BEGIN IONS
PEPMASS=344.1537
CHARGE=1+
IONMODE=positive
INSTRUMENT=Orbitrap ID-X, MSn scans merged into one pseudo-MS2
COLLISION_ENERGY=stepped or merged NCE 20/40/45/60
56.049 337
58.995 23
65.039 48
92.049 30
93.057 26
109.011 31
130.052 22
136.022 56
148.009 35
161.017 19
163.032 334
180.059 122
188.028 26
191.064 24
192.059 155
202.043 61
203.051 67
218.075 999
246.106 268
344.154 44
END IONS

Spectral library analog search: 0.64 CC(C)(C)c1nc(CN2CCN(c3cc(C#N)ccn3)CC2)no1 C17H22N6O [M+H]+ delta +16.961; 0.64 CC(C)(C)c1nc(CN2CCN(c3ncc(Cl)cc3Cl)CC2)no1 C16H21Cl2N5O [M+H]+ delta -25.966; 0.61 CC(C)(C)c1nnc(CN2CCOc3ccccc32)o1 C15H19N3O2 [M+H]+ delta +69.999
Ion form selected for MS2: [M+H]+
Monoisotopic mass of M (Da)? 343.1467
Assigned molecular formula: C17H21N5OS
Anyone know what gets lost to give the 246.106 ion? C4H6N2O
Which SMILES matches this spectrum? CCc1nc(C2CCCCN2c2ncnc3sc(C)c(C)c23)no1
